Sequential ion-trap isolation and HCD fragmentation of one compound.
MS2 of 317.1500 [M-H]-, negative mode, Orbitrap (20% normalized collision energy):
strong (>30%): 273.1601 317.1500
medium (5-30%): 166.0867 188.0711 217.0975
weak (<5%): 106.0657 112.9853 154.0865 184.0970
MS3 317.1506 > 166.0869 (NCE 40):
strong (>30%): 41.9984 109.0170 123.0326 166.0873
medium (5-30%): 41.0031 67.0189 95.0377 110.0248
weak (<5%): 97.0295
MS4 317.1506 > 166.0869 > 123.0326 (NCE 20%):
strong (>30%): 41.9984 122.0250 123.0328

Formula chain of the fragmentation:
C17H21N2O4- -(C8H9NO2)-> C9H12NO2- -(C3H7)-> C6H5NO2-
Empirical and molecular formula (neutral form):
C17H22N2O4
Enter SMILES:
c1(C)ccc(NC(=O)C2CC(=O)N(CC(C)C)C2)cc1C(=O)O
